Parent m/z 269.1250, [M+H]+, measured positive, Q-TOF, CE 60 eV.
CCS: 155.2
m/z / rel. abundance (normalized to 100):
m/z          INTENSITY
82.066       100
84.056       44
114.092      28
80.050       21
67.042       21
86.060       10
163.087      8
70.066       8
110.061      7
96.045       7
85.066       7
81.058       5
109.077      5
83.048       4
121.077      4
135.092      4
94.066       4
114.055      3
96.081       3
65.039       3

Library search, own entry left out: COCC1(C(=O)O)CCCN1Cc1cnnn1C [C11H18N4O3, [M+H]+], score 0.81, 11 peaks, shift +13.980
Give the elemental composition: C11H16N4O4
Signature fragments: 70.066 = pyrrolinium (proline/pyrrolidine immonium)
Molecular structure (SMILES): COCC1(C(=O)O)CCCN1C(=O)c1cnnn1C
What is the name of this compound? 2-(methoxymethyl)-1-(1-methyl-1H-1,2,3-triazole-5-carbonyl)pyrrolidine-2-carboxylic acid
